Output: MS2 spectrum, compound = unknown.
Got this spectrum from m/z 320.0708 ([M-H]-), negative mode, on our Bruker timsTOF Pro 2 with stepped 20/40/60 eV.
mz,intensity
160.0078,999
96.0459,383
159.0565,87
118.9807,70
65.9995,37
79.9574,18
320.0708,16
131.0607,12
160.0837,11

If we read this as [M-H]-, the neutral should be 320.0708 + 1.0073 = 321.0781 Da.
Of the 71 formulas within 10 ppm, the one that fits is C14H15N3O4S (-0.8 ppm, RDBE 9).
Key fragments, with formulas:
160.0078 C5H6NO3S-, loss of C9H8N2O
159.0565 C9H7N2O-, loss of C5H7NO3S
118.9807 C3H3O3S-, loss of C11H11N3O
96.0459 C5H6NO-, loss of C9H8N2O3S
65.9995 C3NO-, loss of C11H14N2O3S
Structural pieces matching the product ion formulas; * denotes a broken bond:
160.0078 *S(=O)(=O)c1c(C)noc1C
159.0565 *N1c2ccccc2NC(=O)C1C
96.0459 *c1c(C)noc1C
Assigned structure Cc1noc(C)c1S(=O)(=O)N1c2ccccc2NC(=O)C1C; molecular formula C14H15N3O4S.
Stereo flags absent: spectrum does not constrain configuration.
